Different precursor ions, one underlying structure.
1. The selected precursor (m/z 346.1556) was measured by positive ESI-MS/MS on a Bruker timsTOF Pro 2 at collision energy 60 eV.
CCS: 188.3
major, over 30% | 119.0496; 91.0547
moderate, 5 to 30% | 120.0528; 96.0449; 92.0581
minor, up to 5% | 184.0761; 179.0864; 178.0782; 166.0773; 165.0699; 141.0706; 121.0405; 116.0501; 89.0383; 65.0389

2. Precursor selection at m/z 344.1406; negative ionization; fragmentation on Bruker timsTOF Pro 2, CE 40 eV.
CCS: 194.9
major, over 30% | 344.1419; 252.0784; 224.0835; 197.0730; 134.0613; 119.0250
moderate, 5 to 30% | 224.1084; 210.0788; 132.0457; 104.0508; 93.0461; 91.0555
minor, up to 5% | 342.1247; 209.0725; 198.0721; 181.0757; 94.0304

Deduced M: 345.1483 from 346.1556 as [M+H]+; 345.1479 from 344.1406 as [M-H]-.
Formula: C21H19N3O2
Fragments: from the [M-H]- precursor, 252.0784 C14H10N3O2-; 224.0835 C13H10N3O-; 197.0730 C12H9N2O-; 134.0613 C8H8NO-; 119.0250 C6H3N2O-
Smiles: Cc1ccccc1C(=O)NCc1cccc(C(=O)Nc2ccncc2)c1
